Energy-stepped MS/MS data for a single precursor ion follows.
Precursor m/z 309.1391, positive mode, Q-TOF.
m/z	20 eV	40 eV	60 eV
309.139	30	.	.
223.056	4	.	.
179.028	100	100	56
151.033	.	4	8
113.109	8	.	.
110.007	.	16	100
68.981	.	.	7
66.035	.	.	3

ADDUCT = [M+H]+
FRAGMENTS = 179.028 C8H7N2OS+
FORMULA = C14H20N4O2S
SMILES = Cc1nn(C)c2sc(C(=O)N3CCN(CCO)CC3)cc12
